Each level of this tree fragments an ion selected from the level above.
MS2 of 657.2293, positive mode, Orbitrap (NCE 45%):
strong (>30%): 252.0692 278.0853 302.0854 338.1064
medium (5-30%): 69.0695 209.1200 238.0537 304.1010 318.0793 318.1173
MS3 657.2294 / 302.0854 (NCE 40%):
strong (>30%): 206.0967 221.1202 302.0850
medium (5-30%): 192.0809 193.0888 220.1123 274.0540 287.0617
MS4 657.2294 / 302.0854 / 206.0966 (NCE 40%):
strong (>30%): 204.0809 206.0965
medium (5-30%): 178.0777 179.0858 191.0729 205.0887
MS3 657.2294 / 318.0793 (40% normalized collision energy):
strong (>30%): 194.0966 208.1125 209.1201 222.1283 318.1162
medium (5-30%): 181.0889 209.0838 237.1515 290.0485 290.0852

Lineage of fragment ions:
C33H41N2O8S2+, minus C17H25NO5S gives C16H16NO3S+
C33H41N2O8S2+, minus C17H25NO4S gives C16H16NO4S+
- Precursor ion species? [M]+
- Determine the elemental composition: C33H41N2O8S2+
- In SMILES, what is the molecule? CCN1C(=CC=CC=CC2=[N+](CCCCCC(=O)O)c3ccc(S(=O)(=O)O)cc3C2(C)C)C(C)(C)c2cc(S(=O)(=O)O)ccc21
